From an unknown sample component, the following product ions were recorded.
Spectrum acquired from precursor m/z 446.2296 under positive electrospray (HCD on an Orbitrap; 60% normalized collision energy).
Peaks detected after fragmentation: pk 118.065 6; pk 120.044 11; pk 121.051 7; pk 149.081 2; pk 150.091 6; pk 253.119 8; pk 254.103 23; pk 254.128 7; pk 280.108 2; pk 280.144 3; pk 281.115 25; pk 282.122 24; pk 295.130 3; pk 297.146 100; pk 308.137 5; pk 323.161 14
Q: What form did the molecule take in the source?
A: [M+H]+
Q: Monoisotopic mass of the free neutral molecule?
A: 445.2226
Q: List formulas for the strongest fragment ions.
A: 323.161 C17H19N6O+, 297.146 C15H17N6O+, 281.115 C14H13N6O+, 254.103 C13H12N5O+, 120.044 C7H6NO+
Q: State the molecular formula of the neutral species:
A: C24H27N7O2
Q: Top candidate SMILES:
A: COc1cccc(Nc2nc(N3CCN(c4ccccc4OC)CC3)nc3c2cnn3C)c1
